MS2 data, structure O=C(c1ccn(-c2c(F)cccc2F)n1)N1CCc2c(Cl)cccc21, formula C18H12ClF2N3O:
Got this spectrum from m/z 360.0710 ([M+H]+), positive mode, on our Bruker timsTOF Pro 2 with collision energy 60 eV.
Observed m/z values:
63.0234:3 113.0201:61 120.0248:2 125.0202:10 132.0248:6 139.0232:75 141.0263:8 152.0312:68 159.0355:11 178.0343:5 179.0421:92 207.0369:100
Collision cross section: 178.8
